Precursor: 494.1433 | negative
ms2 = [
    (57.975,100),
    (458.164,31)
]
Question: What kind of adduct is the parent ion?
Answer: [M+Cl]-
Question: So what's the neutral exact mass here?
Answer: 459.1740
Question: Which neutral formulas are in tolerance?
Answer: C22H26FN5O3S (-0.3 ppm), C15H30ClN5O9 (+1.5 ppm), C17H21F4N9O2 (-3.3 ppm); 103 CHNOPSFCl formulas within 5 ppm
Question: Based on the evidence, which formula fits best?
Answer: C22H26FN5O3S
Question: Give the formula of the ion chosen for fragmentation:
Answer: C22H26ClFN5O3S-
Question: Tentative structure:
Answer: CC1CCN(C(=O)C2CCCN(C(=O)c3nnc(C(=O)Nc4ccc(F)cc4)s3)C2)CC1
Question: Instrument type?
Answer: Orbitrap ID-X
Question: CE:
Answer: NCE 15
